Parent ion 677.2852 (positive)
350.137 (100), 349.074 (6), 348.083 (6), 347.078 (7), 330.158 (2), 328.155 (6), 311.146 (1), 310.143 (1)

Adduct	[2M+Na]+
Formula	C19H21NO4
Precursor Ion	C38H42N2NaO8+
Fragments	350.137 C19H21NNaO4+
Smiles	CCOc1ccc(CC(=O)NCC(C(=O)O)c2ccccc2)cc1
Instrument	Bruker timsTOF Pro 2
Collision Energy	20 eV
Ccs	251.0
